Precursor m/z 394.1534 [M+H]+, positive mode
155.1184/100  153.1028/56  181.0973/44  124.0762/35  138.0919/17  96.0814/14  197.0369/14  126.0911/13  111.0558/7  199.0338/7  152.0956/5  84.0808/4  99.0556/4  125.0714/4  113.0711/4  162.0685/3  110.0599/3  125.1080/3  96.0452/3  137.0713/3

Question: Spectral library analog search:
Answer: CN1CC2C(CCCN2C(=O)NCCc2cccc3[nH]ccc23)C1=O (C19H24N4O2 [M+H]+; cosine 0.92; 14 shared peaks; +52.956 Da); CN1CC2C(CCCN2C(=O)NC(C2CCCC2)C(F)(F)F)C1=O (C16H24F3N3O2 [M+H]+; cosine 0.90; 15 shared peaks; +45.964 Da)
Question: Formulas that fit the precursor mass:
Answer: C19H24ClN3O4 (+1.5 ppm), C17H20F5N3O2 (-3.7 ppm), C14H30ClF2N3OS2 (-6.5 ppm), C11H29FN5O3PS2 (+7.1 ppm); 122 CHNOPSFCl formulas within 10 ppm
Question: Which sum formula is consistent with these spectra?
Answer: C19H24ClN3O4
Question: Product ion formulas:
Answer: 197.0369 C10H10ClO2+; 181.0973 C9H13N2O2+; 155.1184 C8H15N2O+; 153.1028 C8H13N2O+; 138.0919 C8H12NO+; 126.0911 C7H12NO+; 124.0762 C7H10NO+; 96.0814 C6H10N+
Question: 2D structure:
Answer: CN1CC2C(CCCN2C(=O)NCCc2cc(Cl)c3c(c2)OCCO3)C1=O
Question: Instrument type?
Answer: Bruker timsTOF Pro 2
Question: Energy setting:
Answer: 40 eV
Question: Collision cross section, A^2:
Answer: 188.3
